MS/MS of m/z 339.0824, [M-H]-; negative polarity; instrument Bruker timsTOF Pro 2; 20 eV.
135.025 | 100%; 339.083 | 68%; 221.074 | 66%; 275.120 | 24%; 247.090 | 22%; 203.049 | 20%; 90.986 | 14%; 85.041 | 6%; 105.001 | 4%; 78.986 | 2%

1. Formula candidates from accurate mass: C15H17FN2O4S (+1.1 ppm), C16H10F2N6O (+3.7 ppm), C11H16F3N4O3P (-4.5 ppm), C12H16ClF3N4O2 (-5.0 ppm), C10H21ClF3N2O3P (-9.9 ppm); 95 CHNOPSFCl formulas within 10 ppm
2. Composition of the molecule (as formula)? C15H17FN2O4S
3. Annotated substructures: amide; sulfone; tertiary amine; benzene ring; furan; aryl fluoride
4. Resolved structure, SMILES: O=C(NCCN1CCS(=O)(=O)CC1)c1cc2cc(F)ccc2o1
5. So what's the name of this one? N-[2-(1,1-dioxo-1lambda6-thiomorpholin-4-yl)ethyl]-5-fluoro-1-benzofuran-2-carboxamide
